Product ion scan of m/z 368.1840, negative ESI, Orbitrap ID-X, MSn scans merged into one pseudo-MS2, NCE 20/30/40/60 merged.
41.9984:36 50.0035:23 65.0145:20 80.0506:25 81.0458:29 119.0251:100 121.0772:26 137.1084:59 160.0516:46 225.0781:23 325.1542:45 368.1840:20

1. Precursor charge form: [M-H]-
2. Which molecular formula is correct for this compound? C18H23N7O2
3. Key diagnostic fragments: 41.9984 = cyanate
4. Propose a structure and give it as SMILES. n1cc(C(=O)Nc2ccc(OC)c(-n3nnnc3C)c2)c(C)n1C(C)(C)C
